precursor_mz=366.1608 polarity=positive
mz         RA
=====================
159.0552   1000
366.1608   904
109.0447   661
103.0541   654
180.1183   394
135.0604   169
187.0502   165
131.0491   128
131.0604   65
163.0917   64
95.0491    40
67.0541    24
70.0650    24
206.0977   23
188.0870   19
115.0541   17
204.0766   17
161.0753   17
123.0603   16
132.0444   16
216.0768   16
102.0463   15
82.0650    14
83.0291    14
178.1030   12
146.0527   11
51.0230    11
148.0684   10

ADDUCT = [M+H]+
CANDIDATE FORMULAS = C21H20FN3O2 (-1.2 ppm), C15H28ClN3O3S (-1.3 ppm), C14H25F5NO2P (-2.1 ppm), C10H25F2N5O5S (-2.5 ppm), C17H29Cl2NO3 (+2.9 ppm); 33 CHNOPSFCl formulas within 5 ppm
FORMULA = C21H20FN3O2
PRECURSOR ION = C21H21FN3O2+
FRAGMENTS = 187.0502 C10H7N2O2+, 180.1183 C11H15FN+, 163.0917 C11H12F+, 159.0552 C9H7N2O+, 135.0604 C9H8F+, 131.0604 C8H7N2+, 109.0447 C7H6F+, 103.0541 C8H7+
SMILES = O=C(Cc1n[nH]c(=O)c2ccccc12)N1CCCC1Cc1ccc(F)cc1
INSTRUMENT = Orbitrap ID-X, MSn scans merged into one pseudo-MS2
COLLISION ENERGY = stepped or merged NCE 15/20/40/60
